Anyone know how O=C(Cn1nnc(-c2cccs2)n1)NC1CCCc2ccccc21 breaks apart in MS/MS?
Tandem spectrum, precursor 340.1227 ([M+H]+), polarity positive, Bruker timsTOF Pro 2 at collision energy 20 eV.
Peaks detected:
```
> 129.070 30
> 131.086 1000
> 139.033 23
> 143.086 128
> 154.043 21
> 160.112 61
> 167.028 53
> 171.081 67
> 182.039 48
> 188.107 73
> 210.045 76
> 340.123 485
```
CCS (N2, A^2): 189.0
